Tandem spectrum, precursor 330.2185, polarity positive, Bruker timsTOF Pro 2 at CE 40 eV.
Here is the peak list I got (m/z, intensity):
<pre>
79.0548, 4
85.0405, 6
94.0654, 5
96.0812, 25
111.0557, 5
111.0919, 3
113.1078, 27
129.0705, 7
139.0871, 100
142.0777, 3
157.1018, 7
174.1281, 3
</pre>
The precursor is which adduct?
[M+H]+
Proposed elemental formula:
C19H27N3O2
Resolved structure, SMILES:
c12ccccc1CCOC2(CC)CNC(=O)N1CC2CCC1CN2
